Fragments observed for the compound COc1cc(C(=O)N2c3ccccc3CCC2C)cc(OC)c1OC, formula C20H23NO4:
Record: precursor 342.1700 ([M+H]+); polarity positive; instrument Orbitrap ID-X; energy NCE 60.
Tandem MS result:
strong (>30%): 132.044 152.046 195.065
medium (5-30%): 79.054 124.052 139.075 146.060 167.070
